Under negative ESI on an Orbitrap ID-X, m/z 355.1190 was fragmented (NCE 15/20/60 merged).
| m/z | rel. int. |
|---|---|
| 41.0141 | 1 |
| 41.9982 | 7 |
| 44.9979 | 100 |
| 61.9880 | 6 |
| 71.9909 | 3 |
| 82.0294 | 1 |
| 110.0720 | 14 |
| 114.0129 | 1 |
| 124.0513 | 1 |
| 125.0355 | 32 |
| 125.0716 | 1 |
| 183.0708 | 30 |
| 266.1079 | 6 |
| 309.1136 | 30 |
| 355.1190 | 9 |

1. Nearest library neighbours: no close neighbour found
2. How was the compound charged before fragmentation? [M+HCOO]-
3. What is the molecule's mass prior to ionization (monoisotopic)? 310.1212
4. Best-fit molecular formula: C12H18N6O2S
5. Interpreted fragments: 309.1136 C12H17N6O2S-, 183.0708 C7H11N4S-, 125.0355 C5H5N2O2-, 110.0720 C5H8N3-, 41.9982 CNO-
6. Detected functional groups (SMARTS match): amide, urea, piperazine
7. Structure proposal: C(=O)(N1CCN(c2nc(C)ns2)CC1)C1(NC(N)=O)CC1
